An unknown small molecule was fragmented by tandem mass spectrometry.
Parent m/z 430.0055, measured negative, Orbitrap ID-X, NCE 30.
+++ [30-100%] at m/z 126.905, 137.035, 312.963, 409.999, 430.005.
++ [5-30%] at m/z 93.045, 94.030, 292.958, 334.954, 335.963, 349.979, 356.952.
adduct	[M-H]-
neutral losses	FH (hydrogen fluoride) to 409.999
formula	C15H15FIN3O3
groups	amide; alcohol; aniline nitrogen; benzene ring; pyridine; aryl fluoride
name	Pimasertib
smiles	c1(Nc2ccc(I)cc2F)cnccc1C(=O)NCC(O)CO
